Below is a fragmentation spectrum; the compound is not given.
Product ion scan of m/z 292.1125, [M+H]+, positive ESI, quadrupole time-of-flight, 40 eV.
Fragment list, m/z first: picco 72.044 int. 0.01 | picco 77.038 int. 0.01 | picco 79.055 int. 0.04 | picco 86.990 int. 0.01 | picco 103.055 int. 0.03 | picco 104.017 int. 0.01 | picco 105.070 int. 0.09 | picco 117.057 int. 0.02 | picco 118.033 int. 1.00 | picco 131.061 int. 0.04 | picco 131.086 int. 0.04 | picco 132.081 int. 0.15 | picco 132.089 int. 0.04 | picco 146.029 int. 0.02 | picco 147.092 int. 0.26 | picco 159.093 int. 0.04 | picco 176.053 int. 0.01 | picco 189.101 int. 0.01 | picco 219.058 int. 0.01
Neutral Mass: 291.1041
Precursor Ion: C14H18N3O2S+
Fragments: 159.093 C10H11N2+, 147.092 C9H11N2+, 131.061 C8H7N2+, 118.033 C4H8NOS+, 105.070 C8H9+, 79.055 C6H7+
Formula: C14H17N3O2S
Rdbe: 8
Groups: amide; thioether; benzene ring
Smiles: CCc1ccc(-c2noc(CSCC(=O)NC)n2)cc1
